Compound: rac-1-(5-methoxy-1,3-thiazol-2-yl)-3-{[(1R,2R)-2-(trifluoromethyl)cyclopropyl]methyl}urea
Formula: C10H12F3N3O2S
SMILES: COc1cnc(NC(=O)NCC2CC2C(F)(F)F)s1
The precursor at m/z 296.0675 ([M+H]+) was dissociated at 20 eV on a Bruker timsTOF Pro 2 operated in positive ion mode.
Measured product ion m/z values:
116.0046	7
131.0282	100
133.0242	5
157.0075	20
296.0680	26
